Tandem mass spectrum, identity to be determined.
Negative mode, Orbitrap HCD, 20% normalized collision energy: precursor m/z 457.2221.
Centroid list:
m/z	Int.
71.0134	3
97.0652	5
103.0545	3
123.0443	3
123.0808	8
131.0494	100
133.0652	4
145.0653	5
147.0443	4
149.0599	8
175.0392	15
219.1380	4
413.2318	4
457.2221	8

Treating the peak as [M-H]- leaves a neutral of 457.2221 + 1.0073 = 458.2294 Da.
Against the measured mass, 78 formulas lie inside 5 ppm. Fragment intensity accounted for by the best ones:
C20H35N4O6P -0.1 ppm, 100%
C21H35ClN4O5 -0.5 ppm, 100%
C27H35FO3S +0.6 ppm, 100%
C24H36F2O4S -1.9 ppm, 100%
C26H34O7 -2.4 ppm, 100%
Coverage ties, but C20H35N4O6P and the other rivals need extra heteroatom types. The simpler C26H34O7 is right (-2.4 ppm; RDBE 10).
Interpretation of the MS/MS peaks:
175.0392 C10H7O3-, loss of C16H26O4
149.0599 C9H9O2-, loss of C17H24O5
131.0494 C9H7O-, loss of C17H26O6
123.0808 C8H11O-, loss of C18H22O6
97.0652 C6H9O-, loss of C20H24O6
It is fumagillin, C26H34O7; SMILES string COC1C(OC(=O)C=CC=CC=CC=CC(=O)O)CCC2(CO2)C1C1(C)OC1CC=C(C)C.
So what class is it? Fatty acids and conjugates
Producer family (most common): Trichocomaceae
